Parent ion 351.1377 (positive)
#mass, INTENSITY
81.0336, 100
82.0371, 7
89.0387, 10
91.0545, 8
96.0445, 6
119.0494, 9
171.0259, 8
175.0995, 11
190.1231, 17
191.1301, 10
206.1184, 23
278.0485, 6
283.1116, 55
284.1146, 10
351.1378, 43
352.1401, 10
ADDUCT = [M+H]+
FORMULA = C17H22N2O4S
SMILES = N(CC)(CC)C(=O)c1cc(S(=O)(=O)NCc2ccco2)ccc1C
INSTRUMENT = Bruker timsTOF Pro 2
COLLISION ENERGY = stepped 20/40/60 eV
CCS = 176.0
